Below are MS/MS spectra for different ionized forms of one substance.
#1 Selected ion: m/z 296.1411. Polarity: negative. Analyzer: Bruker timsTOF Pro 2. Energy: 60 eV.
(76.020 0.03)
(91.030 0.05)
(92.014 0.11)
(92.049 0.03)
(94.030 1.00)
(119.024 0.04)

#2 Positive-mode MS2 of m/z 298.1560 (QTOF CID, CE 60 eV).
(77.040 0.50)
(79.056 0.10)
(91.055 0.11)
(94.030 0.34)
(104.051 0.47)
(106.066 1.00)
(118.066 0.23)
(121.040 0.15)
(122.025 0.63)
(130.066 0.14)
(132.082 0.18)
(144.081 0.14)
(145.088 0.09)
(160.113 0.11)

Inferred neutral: 297.1484 from 296.1411 as [M-H]-, 297.1487 from 298.1560 as [M+H]+
Question: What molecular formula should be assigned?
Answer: C17H19N3O2
Question: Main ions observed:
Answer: from the [M-H]- precursor, 119.024 C6H3N2O-, 94.030 C5H4NO-, 92.014 C5H2NO-, 91.030 C5H3N2-, 76.020 C5H2N-
Question: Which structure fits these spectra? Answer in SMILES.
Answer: O=C(NC1CCN(c2ccccc2)CC1)c1cccnc1O
